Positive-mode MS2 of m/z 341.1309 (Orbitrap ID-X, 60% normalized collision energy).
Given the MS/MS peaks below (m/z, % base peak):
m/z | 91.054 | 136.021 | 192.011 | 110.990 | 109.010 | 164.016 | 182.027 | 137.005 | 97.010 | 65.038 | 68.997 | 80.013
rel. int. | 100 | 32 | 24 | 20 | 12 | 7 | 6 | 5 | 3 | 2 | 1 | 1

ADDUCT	[M+H]+
NEUTRAL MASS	340.1245
PRECURSOR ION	C19H21N2O2S+
FRAGMENTS	192.011 C9H6NO2S+, 164.016 C8H6NOS+, 136.021 C7H6NS+, 91.054 C7H7+
DIAGNOSTIC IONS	91.054 = benzyl/tropylium
FORMULA	C19H20N2O2S
RDBE	11
GROUPS	amide; benzene ring; thiophene
SMILES	c1ccsc1-c1cc(CC(=O)NC(C)CCc2ccccc2)no1
